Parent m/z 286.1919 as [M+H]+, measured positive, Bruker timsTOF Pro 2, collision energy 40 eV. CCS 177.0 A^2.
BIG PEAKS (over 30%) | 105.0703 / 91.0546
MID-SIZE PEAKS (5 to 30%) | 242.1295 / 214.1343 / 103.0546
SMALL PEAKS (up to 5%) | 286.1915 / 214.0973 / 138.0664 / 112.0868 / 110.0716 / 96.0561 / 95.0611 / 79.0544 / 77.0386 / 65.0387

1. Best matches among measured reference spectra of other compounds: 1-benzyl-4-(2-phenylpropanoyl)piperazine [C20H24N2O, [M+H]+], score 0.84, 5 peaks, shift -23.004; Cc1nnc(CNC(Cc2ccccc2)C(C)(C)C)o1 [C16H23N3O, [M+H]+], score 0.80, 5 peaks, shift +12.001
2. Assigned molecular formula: C17H23N3O
3. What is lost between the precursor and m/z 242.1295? C3H8
4. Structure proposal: CCn1cc(NC(=O)C(CC)(CC)c2ccccc2)cn1
5. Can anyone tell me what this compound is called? 2-ethyl-N-(1-ethyl-1H-pyrazol-4-yl)-2-phenylbutanamide
